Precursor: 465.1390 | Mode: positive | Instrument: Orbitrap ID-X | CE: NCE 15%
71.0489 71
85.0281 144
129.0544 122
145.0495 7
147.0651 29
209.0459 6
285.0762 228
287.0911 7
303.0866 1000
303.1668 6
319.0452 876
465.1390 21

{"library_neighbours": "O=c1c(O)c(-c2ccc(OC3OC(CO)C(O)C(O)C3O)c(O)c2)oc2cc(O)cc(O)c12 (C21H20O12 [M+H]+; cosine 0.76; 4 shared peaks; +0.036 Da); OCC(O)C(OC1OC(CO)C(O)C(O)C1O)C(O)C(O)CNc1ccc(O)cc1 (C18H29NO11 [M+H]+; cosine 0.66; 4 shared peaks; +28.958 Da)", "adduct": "[M+H]+", "formula": "C22H24O11"}
